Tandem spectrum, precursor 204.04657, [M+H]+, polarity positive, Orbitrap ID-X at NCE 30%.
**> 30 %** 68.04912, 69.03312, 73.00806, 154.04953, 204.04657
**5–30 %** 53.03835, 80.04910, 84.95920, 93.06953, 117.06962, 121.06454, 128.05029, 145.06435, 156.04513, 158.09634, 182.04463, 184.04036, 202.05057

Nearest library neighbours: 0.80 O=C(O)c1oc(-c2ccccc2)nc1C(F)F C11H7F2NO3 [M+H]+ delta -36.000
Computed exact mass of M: 203.0394
Formulas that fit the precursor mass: C5H12Cl2FN3 (+0.3 ppm), C8H7F2NO3 (-0.5 ppm), C6H9F4NS (+0.5 ppm)
Formula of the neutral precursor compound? C8H7F2NO3
Which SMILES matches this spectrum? O=C(O)c1oc(C2CC2)nc1C(F)F
